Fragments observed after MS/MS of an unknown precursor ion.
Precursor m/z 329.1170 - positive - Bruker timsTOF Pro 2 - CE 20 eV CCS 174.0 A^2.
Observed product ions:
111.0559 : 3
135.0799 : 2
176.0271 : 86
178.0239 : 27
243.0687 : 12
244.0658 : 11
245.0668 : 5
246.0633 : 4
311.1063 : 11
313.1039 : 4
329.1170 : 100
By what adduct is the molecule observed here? [M+H]+. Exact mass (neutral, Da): 328.1091. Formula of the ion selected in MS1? C17H18ClN4O+. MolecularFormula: C17H17ClN4O. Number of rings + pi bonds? 11. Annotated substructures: alcohol; secondary amine; benzene ring; pyridine; pyrazole; aryl chloride. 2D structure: c1ccnc2c(CNC3CC(O)C3n3cccn3)ccc(Cl)c12.
